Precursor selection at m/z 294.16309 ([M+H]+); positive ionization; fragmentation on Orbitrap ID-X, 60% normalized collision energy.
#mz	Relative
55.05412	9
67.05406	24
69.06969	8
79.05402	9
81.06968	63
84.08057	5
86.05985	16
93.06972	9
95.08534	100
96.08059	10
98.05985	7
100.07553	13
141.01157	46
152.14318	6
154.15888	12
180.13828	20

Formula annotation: C15H23N3OS. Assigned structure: Cc1csc(NC(=O)N2CCCC3(CCCCC3)C2)n1.
